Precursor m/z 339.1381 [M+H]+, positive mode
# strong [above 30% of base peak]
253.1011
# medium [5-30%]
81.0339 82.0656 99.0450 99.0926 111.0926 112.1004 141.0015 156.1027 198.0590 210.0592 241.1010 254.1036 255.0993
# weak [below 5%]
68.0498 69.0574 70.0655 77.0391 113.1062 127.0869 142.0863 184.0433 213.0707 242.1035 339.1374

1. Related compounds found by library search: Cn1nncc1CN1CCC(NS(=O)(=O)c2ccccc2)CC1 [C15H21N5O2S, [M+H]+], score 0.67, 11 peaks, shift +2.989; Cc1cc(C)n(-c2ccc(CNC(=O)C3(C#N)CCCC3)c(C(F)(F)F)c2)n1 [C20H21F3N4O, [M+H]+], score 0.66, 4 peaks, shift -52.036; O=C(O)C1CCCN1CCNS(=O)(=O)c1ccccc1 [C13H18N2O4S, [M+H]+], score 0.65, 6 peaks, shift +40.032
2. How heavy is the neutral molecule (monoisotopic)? 338.1300
3. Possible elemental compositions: C11H17F3N6O3 (-1.8 ppm), C10H21F3N2O7 (+2.2 ppm), C16H22N2O4S (+2.4 ppm), C13H20F6O3 (-2.5 ppm); 68 CHNOPSFCl formulas within 10 ppm
4. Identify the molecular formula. C16H22N2O4S
5. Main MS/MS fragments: 253.1011 C12H17N2O2S+, 241.1010 C11H17N2O2S+, 112.1004 C6H12N2+
6. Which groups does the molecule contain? carboxylic acid, tertiary amine, sulfonamide, benzene ring
7. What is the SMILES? O=S(=O)(c1ccccc1)N1CCCN(CC2(C(=O)O)CC2)CC1
8. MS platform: Bruker timsTOF Pro 2
9. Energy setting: 40 eV
10. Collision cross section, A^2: 173.7
